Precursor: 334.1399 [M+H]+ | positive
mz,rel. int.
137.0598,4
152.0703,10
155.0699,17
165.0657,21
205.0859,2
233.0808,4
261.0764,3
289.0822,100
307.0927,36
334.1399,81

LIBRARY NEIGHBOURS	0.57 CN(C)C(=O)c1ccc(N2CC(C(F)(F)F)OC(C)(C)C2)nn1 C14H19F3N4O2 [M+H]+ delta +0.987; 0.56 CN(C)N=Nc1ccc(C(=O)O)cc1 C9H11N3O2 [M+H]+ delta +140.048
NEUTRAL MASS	333.1325
FORMULA	C16H19N3O5
SMILES	CCNC(=O)c1nn(-c2ccc(OC)c(OC)c2)c(OC)cc1=O
NAME	1-(3,4-DIMETHOXYPHENYL)-N-ETHYL-6-METHOXY-4-OXO-1,4-DIHYDROPYRIDAZINE-3-CARBOXAMIDE
INSTRUMENT	Orbitrap ID-X
COLLISION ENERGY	NCE 20%
